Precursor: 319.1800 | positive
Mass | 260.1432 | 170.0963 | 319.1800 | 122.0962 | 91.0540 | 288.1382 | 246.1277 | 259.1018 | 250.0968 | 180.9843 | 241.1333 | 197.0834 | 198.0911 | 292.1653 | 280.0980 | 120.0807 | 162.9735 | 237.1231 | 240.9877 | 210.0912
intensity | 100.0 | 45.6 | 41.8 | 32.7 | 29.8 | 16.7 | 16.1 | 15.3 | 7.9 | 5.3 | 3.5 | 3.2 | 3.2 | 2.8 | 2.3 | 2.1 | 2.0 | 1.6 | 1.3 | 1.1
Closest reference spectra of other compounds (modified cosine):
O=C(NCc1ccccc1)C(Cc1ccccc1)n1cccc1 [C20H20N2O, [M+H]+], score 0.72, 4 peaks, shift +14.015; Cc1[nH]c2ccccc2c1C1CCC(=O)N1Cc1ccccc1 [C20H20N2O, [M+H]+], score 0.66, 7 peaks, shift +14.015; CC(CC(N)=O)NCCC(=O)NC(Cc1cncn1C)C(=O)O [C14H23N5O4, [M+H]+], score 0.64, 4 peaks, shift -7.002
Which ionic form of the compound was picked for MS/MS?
[M+H]+
Formulas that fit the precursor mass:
C21H22N2O (-1.5 ppm), C16H22F4N2 (+2.6 ppm), C8H21F3N8O2 (-3.9 ppm), C10H24F2N4O5 (+3.9 ppm); 10 CHNOPSFCl formulas within 5 ppm
Which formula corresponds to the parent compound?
C21H22N2O
Which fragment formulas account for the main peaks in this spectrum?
170.0963 C12H12N+; 122.0962 C8H12N+; 91.0540 C7H7+
Identify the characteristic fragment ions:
91.0540 = benzyl/tropylium
Give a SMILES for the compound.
Cc1ccc(-n2cccc2CC(=O)N(C)Cc2ccccc2)cc1
Which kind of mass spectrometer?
Orbitrap ID-X
CE:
NCE 20
